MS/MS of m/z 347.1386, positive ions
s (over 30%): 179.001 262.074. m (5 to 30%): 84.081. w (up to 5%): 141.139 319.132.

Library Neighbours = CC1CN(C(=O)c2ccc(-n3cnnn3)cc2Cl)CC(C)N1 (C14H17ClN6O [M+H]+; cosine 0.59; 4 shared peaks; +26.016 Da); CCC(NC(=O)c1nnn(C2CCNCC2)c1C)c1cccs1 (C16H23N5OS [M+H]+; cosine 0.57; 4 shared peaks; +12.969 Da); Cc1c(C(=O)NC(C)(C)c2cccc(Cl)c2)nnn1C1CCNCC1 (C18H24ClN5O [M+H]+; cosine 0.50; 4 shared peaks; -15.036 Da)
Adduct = [M+H]+
Candidate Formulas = C16H19ClN6O (+1.3 ppm), C12H24ClFN2O6 (+1.8 ppm), C16H21F3N2OS (-3.9 ppm); 78 CHNOPSFCl formulas within 10 ppm
Formula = C16H19ClN6O
Rdbe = 10
Smiles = c1c(-n2cnnn2)ccc(C(=O)N(CC2CCCN2)C2CC2)c1Cl
Instrument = Bruker timsTOF Pro 2
Collision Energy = 20 eV
Ccs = 185.8
